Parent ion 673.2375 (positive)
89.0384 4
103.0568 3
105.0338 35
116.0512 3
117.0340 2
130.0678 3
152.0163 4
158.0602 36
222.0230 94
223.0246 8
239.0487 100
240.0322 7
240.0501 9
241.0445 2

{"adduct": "[2M+H]+", "formula": "C16H20N2O4S", "fragments": "240.0322 C10H10NO4S+, 239.0487 C10H11N2O3S+, 222.0230 C10H8NO3S+, 158.0602 C10H8NO+", "smiles": "Cc1nc(S(=O)(=O)NC2(C)CCOCC2)c(-c2ccccc2)o1", "instrument": "Bruker timsTOF Pro 2", "collision_energy": "60 eV", "ccs": "247.0"}
